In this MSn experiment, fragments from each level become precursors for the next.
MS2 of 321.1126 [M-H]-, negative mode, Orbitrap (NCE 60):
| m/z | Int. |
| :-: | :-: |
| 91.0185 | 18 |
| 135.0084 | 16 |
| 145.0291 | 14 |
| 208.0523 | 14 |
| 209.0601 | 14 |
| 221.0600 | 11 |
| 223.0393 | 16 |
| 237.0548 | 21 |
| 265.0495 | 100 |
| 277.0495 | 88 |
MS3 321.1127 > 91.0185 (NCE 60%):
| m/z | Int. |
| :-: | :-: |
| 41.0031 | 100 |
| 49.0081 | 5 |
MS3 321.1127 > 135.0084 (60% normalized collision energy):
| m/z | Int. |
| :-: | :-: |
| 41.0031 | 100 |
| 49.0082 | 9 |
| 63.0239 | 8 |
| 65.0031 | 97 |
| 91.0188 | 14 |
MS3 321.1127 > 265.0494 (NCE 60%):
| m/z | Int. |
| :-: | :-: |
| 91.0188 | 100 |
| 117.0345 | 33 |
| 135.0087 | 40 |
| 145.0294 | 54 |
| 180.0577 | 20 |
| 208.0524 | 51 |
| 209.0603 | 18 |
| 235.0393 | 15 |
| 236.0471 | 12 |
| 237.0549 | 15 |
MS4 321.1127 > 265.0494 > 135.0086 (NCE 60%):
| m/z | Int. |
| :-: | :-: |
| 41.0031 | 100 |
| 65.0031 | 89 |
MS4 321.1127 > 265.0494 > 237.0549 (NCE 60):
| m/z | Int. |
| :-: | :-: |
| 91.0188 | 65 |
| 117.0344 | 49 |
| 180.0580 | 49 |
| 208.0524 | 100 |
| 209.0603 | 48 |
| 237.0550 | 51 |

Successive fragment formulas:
C20H17O4- -(C14H14O3)-> C6H3O-
C20H17O4- -(C4H8)-> C16H9O4- -(CO)-> C15H9O3-
1. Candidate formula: C20H18O4
2. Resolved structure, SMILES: c12ccc(O)cc1occ(-c1ccc(O)c(CC=C(C)C)c1)c2=O
3. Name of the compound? Neobavaisoflavone
4. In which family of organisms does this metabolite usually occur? Fabaceae
